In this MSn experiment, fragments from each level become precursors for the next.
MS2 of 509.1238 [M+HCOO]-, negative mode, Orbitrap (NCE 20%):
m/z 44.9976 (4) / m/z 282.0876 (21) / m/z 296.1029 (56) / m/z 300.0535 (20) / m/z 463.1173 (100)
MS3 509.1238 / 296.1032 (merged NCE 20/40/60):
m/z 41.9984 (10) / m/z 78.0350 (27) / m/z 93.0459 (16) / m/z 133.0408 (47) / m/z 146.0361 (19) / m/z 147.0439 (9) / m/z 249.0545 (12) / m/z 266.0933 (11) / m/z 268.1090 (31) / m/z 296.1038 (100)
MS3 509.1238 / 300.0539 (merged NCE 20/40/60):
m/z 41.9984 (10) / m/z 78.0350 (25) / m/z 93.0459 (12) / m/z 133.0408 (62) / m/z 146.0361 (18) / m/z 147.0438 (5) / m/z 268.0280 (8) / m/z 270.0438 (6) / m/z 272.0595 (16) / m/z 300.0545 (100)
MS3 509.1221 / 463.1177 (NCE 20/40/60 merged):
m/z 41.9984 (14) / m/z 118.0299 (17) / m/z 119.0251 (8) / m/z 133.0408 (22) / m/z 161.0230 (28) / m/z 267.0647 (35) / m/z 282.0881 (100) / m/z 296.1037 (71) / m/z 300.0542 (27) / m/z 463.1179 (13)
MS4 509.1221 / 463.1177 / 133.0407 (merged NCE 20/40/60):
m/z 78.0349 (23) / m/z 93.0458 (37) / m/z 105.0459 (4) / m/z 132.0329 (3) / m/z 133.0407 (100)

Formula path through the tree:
C25H22ClN4O6-, minus C9H8ClNO3 gives C16H14N3O3-
C25H22ClN4O6-, minus CH2O2 gives C24H20ClN4O4-
Q: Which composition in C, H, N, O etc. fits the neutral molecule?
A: C24H21ClN4O4
Q: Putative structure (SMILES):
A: COc1ccc(Cn2c(=O)c3ncccc3n(CC(=O)NCc3ccccc3Cl)c2=O)cc1
